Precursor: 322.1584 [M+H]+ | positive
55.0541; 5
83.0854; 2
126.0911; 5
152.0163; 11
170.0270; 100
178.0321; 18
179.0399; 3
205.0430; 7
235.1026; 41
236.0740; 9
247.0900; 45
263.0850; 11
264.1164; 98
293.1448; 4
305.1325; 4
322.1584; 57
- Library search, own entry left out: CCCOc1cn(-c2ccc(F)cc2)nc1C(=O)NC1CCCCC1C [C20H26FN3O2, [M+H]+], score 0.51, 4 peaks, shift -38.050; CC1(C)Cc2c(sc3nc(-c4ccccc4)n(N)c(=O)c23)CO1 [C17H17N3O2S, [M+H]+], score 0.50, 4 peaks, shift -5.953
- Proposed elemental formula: C16H23N3O2S
- Precursor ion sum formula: C16H24N3O2S+
- In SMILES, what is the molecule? CCCCCc1nc2sc3c(c2c(=O)n1N)CC(C)(C)OC3
- Name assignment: 3-amino-6,6-dimethyl-2-pentyl-3,5,6,8-tetrahydro-4H-pyrano[4',3':4,5]thieno[2,3-d]pyrimidin-4-one
- Instrument: Orbitrap ID-X
- Which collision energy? 45% (normalized)
